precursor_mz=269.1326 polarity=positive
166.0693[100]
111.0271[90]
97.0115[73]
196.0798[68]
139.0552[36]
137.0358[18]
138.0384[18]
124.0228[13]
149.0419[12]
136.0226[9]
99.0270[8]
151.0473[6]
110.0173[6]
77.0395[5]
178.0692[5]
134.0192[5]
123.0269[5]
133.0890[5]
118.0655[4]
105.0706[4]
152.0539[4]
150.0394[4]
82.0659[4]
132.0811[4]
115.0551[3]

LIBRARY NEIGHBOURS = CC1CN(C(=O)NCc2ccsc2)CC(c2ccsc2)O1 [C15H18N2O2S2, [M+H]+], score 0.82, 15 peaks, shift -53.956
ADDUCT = [M+H]+
NEUTRAL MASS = 268.1245
CANDIDATE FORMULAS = C11H14F2N6 (+1.9 ppm), C13H20N2O2S (+2.9 ppm), C10H19ClF2N4 (-4.9 ppm); 19 CHNOPSFCl formulas within 10 ppm
FORMULA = C13H20N2O2S
FRAGMENTS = 166.0693 C9H12NS+; 111.0271 C6H7S+; 97.0115 C5H5S+
GROUPS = amide; tertiary amine; morpholine; thiophene
SMILES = CNC(=O)CCN1CC(C)OC(c2ccsc2)C1
NAME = N-methyl-3-[2-methyl-6-(thiophen-3-yl)morpholin-4-yl]propanamide
INSTRUMENT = Bruker timsTOF Pro 2
COLLISION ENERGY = 40 eV
CCS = 165.0
